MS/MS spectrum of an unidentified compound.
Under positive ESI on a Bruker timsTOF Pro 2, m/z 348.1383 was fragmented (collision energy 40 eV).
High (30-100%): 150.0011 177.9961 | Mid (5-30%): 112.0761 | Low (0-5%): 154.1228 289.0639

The [M+H]+ assignment implies a neutral mass of 348.1383 - 1.0073 = 347.1310 Da.
Of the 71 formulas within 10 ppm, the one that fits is C17H21N3O3S (+1.9 ppm, RDBE 9).
Taking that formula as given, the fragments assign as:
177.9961 C8H4NO2S+, loss of C9H18N2O
150.0011 C7H4NOS+, loss of C10H18N2O2
112.0761 C6H10NO+, loss of C11H12N2O2S
Substructure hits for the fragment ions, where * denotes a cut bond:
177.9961 *C(=O)c1cnc(-c2ccco2)s1
150.0011 *c1cnc(-c2ccco2)s1
Match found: C17H21N3O3S / CC(C)NC(=O)C1CCN(C(=O)c2cnc(-c3ccco3)s2)CC1
